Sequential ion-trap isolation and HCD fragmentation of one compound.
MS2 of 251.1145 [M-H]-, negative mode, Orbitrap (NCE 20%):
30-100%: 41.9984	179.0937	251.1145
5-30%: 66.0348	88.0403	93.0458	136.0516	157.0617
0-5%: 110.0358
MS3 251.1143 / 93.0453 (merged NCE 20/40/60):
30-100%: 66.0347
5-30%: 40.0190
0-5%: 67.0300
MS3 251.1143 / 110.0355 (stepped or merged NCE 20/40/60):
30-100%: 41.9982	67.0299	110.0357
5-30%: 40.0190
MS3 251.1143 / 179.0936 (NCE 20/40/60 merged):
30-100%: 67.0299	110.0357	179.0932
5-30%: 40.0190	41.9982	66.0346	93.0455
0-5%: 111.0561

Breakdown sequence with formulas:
C11H15N4O3-, minus C6H10N2O3 gives C5H5N2-
C11H15N4O3-, minus C7H11NO2 gives C4H4N3O-
C11H15N4O3-, minus C3H4O2 gives C8H11N4O-
Formula: C11H16N4O3
Smiles: N1(C(=O)c2ccn[nH]2)CCN(C(=O)COC)CC1
